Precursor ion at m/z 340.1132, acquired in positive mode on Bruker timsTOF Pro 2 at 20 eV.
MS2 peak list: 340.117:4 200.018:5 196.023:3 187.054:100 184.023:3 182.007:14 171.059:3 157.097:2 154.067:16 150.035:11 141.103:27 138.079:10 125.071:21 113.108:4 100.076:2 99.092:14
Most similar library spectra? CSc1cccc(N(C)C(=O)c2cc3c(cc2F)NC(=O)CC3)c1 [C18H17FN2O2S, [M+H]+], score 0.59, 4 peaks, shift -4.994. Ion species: [M+H]+. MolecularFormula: C15H18FN3O3S. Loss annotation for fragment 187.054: C8H8FNO. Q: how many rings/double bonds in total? 8. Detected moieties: amide, benzene ring, aryl fluoride. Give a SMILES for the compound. CC(C)Cc1noc(CS(=O)CC(=O)Nc2cccc(F)c2)n1.
